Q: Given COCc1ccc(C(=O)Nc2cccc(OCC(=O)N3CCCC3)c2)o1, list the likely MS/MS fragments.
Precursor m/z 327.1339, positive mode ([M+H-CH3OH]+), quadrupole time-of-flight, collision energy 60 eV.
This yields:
over 30%: 84.081 [C5H10N+] / 186.056 [C11H8NO2+] / 214.050 [C12H8NO3+] | 5 to 30%: 70.065 [C4H8N+] / 85.052 [C4H7NO+] / 115.055 / 127.055 / 130.066 [C9H8N+] / 154.066 [C11H8N+] / 158.061 [C10H8NO+] / 159.068 [C10H9NO+] / 169.052 [C11H7NO+] / 170.060 [C11H8NO+] / 172.040 [C10H6NO2+] / 172.077 [C11H10NO+] / 182.060 [C12H8NO+] / 197.047 [C12H7NO2+] / 198.055 [C12H8NO2+] / 200.071 [C12H10NO2+] / 228.064 [C13H10NO3+]
